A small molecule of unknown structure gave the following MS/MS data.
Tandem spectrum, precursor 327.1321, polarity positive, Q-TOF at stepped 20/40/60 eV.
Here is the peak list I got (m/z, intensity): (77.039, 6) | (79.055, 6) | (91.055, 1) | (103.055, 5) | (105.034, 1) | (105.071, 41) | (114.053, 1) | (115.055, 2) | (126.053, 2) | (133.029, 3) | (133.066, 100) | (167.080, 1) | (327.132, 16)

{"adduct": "[M+H]+", "neutral_mass": "326.1242", "precursor_ion": "C16H18F3N2O2+", "fragments": "79.055 C6H7+; 77.039 C6H5+", "diagnostic_ions": "77.039 = phenyl", "formula": "C16H17F3N2O2", "rdbe": "8", "groups": "amide, nitrile, benzene ring, trifluoromethyl", "smiles": "N#CCCN(CCC(F)(F)F)C(=O)C1CCOc2ccccc21"}
